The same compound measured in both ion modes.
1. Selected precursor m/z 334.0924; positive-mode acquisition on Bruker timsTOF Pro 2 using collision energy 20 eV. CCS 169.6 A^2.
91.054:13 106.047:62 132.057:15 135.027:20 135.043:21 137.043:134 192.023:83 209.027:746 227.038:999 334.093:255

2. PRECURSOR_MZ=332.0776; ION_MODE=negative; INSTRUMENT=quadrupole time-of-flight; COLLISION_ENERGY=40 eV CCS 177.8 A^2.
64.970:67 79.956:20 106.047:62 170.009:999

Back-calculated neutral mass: 333.0851 from 334.0924 as [M+H]+, 333.0849 from 332.0776 as [M-H]-.
FORMULA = C14H17F2NO4S
FRAGMENTS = from the [M-H]- precursor, 170.009 C4H6F2NO2S-; 106.047 C4H6F2N-; 64.970 HO2S-
SMILES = CC(C)c1ccc(C(=O)O)cc1S(=O)(=O)N1CC(F)C(F)C1
NAME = 3-{[(3R,4S)-3,4-difluoropyrrolidin-1-yl]sulfonyl}-4-(propan-2-yl)benzoic acid
